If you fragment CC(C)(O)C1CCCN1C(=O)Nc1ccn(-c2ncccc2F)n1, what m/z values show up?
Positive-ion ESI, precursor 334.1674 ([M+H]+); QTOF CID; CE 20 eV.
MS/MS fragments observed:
334.169 57 C16H21FN5O2+
316.158 100 C16H19FN5O+
234.080 5 C10H9FN5O+
222.079 13 C9H9FN5O+
205.053 97 C9H6FN4O+
179.073 45 C8H8FN4+
130.123 38 C7H16NO+
112.113 37 C7H14N+
